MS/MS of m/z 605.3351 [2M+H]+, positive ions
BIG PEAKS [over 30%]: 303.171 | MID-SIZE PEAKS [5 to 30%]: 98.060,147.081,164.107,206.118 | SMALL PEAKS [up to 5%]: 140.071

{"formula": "C17H22N2O3", "smiles": "Cc1cccc2c1OCC(NC(=O)CC1CCCC(=O)N1)C2", "instrument": "Bruker timsTOF Pro 2", "collision_energy": "20/40/60 eV combined", "ccs": "248.9"}
